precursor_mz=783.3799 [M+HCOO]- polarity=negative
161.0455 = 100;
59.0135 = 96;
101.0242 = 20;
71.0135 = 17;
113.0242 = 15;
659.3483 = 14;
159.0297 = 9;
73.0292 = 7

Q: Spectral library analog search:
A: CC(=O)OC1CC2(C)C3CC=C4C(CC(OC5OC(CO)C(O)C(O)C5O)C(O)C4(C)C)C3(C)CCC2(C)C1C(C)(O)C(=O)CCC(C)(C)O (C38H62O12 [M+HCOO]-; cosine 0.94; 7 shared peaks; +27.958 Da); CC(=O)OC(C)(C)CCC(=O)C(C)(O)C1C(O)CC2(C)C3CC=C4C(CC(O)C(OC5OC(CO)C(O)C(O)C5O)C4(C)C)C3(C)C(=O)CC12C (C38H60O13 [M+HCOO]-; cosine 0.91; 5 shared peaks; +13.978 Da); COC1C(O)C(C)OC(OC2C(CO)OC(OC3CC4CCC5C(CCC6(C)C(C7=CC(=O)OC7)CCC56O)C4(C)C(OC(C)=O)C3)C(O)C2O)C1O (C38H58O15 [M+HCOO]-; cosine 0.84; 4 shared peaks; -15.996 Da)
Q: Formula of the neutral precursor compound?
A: C38H58O14
Q: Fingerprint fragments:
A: 113.0242 = hexuronic-acid or hexose ring fragment, 59.0135 = acetate or sugar cross-ring ion
Q: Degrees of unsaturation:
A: 10
Q: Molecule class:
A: Steroid lactones
Q: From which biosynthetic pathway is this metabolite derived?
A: Terpenoids / Steroids
Q: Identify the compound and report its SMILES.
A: COC1CC(OC2CCC3(C)C(CCC4C3CCC3(C)C(C5=CC(=O)OC5)C(OC(C)=O)CC43O)C2)OC(C)C1OC1OC(CO)C(O)C(O)C1O
Q: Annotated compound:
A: Urechitoxin
Q: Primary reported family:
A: Apocynaceae
Q: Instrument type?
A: Orbitrap ID-X
Q: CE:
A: NCE 20%
